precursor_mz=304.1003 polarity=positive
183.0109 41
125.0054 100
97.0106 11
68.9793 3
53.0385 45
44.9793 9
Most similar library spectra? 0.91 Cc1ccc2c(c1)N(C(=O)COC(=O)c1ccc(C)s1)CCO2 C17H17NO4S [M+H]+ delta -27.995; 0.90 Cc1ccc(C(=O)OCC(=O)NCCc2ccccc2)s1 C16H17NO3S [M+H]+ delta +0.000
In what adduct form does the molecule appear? [M+H]+
Which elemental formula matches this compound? C16H17NO3S
What's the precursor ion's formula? C16H18NO3S+
Tentative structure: s1c(C)ccc1C(=O)OCC(=O)N(CC)c1ccccc1
Instrument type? Orbitrap ID-X, MSn scans merged into one pseudo-MS2
Which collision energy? stepped or merged NCE 15/20/40/60
